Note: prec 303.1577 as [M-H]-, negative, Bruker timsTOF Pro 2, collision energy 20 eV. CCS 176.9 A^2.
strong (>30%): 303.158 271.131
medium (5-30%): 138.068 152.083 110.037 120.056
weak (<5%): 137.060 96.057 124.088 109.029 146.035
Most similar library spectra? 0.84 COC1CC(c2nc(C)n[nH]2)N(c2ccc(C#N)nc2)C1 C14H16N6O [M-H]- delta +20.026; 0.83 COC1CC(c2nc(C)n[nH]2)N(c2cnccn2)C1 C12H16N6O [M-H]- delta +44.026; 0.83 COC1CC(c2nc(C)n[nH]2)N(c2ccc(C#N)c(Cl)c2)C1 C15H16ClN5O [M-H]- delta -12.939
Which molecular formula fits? C14H20N6O2
Ion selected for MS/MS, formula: C14H19N6O2-
Which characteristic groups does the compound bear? methoxy; pyrrolidine
Annotated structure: c1(C2CC(OC)CN2c2cncc(OCC)n2)nc(C)n[nH]1
